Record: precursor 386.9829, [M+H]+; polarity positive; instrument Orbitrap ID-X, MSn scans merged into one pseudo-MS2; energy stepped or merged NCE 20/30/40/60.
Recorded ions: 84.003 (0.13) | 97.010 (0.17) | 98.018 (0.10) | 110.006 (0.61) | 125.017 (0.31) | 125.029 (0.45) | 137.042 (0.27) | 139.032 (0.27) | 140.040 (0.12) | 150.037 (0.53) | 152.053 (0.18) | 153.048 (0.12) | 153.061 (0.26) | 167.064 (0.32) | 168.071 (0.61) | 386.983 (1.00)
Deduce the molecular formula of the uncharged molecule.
C14H15BrN2O2S2
Which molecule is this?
4-bromo-N'-[2-methyl-1-(2-thienyl)propylidene]benzenesulfonohydrazide
Structure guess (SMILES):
CC(C)C(=NNS(=O)(=O)c1ccc(Br)cc1)c1cccs1
